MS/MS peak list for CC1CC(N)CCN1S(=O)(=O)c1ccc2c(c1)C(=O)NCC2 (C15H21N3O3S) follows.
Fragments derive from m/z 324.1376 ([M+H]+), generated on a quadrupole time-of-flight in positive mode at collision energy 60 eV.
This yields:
high, 30-100%: 118.0644 [C8H8N+] 146.0609 [C9H8NO+] 91.0547 [C7H7+] 147.0683 [C9H9NO+]
mid, 5-30%: 117.0581 [C8H7N+]
low, 0-5%: 90.0463 [C7H6+] 129.0576 [C9H7N+] 119.0496 [C8H7O+]
Ion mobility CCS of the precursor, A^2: 172.7
